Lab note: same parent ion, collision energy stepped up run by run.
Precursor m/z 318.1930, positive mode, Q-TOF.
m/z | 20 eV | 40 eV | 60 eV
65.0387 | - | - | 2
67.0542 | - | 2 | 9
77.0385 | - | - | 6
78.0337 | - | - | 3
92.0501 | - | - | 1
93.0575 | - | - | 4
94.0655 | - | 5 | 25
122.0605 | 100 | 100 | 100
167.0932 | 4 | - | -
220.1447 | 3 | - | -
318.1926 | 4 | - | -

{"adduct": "[M+H]+", "fragments": "122.0605 C7H8NO+; 94.0655 C6H8N+", "formula": "C16H23N5O2", "smiles": "CCc1nc(CN2CCN(C(=O)c3ccc(C)n3C)CC2)no1", "name": "1-(1,5-dimethyl-1H-pyrrole-2-carbonyl)-4-[(5-ethyl-1,2,4-oxadiazol-3-yl)methyl]piperazine"}
